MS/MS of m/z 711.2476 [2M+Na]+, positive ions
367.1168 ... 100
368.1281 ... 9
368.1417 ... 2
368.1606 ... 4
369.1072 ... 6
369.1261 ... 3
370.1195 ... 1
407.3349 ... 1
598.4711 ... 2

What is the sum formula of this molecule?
C17H20N4O2S
Equivalents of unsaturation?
10
Instrument:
Bruker timsTOF Pro 2
Which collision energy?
20/40/60 eV combined
CCS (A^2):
264.3
